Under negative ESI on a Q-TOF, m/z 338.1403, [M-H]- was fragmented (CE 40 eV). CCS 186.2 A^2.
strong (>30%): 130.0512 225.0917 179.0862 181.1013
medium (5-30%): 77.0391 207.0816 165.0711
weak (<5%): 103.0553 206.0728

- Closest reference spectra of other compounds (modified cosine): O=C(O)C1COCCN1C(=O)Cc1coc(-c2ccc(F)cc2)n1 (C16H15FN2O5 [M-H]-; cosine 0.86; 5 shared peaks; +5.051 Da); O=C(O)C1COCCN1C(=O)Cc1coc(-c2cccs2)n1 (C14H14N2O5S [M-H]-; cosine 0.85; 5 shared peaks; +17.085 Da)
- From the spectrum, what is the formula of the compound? C20H21NO4
- Formula, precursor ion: C20H20NO4-
- Major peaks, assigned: 207.0816 C15H11O-, 181.1013 C14H13-, 179.0862 C14H11-, 130.0512 C5H8NO3-, 77.0391 C6H5-
- Candidate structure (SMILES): O=C(O)C1COCCN1C(=O)CC(c1ccccc1)c1ccccc1
